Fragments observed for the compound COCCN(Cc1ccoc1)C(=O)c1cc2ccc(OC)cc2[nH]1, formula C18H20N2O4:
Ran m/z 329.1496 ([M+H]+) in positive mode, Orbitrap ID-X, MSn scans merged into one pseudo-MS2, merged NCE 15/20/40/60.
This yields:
53.039|23  81.033|100  104.049|6  117.057|10  119.049|14  132.044|16  146.060|10  147.068|14  160.076|26  174.055|14  228.102|61  254.081|6
